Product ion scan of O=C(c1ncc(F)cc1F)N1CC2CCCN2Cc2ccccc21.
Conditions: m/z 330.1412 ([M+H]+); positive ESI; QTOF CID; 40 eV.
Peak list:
High (above 30% of base peak): 144.0810 [C10H10N+]	142.0103 [C6H2F2NO+]	172.1124 [C12H14N+]	188.1312 [C12H16N2+]	114.0154 [C5H2F2N+]	215.1183 [C13H15N2O+]	157.0890 [C11H11N+]	128.0310	247.0684 [C13H9F2N2O+]	84.0812 [C5H10N+]. Mid (5-30%): 131.0732 [C9H9N+]	146.0851.
CCS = 168.7
